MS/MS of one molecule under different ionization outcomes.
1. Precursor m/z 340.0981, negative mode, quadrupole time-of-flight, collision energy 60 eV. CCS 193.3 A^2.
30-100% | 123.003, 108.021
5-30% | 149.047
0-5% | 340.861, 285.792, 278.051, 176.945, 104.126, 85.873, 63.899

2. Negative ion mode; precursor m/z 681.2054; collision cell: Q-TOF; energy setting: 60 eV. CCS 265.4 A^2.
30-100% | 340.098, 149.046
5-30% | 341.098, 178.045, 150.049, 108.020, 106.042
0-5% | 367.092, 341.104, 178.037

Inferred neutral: 341.1054 from 340.0981 as [M-H]-, 341.1063 from 681.2054 as [2M-H]-
Q: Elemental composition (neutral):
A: C15H15N7OS
Q: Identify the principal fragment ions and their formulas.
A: from the [M-H]- precursor, 149.047 C6H5N4O-
Q: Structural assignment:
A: CCc1nc(NCCc2nnc3c(=O)[nH]ccn23)c2ccsc2n1
